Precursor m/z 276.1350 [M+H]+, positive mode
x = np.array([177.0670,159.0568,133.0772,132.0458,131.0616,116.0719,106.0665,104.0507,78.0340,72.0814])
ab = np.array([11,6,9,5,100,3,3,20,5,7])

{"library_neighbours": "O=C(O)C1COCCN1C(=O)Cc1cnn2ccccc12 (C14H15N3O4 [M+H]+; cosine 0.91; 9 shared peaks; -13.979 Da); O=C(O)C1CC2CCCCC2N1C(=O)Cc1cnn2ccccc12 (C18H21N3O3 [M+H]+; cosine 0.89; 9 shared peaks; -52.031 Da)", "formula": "C14H17N3O3", "rdbe": "8", "smiles": "CCN(C(=O)Cc1cnn2ccccc12)C(C)C(=O)O", "instrument": "Bruker timsTOF Pro 2", "collision_energy": "40 eV", "ccs": "163.6"}
